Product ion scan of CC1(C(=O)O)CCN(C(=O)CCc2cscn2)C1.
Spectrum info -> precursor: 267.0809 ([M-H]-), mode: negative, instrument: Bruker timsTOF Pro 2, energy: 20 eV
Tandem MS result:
Abundant: 128.0713, 223.0913, 267.0814 | Less abundant: 112.0223, 155.0281, 196.0802 | Low abundance: 128.0172
